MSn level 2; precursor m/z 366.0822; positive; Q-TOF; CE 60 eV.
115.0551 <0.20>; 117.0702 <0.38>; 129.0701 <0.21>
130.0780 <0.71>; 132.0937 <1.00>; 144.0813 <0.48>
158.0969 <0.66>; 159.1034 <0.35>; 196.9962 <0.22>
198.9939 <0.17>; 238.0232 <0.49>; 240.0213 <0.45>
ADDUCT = [M+H]+
FORMULA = C16H20BrN3O2
FRAGMENTS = 238.0232 C11H13BrN+, 158.0969 C11H12N+, 144.0813 C10H10N+, 132.0937 C10H12+, 130.0780 C10H10+
GROUPS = amide; lactam; tertiary amine; benzene ring; piperazine; aryl bromide
SMILES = Cc1cc(Br)cc2c1CN(CC(=O)N1CCNC(=O)C1)CC2
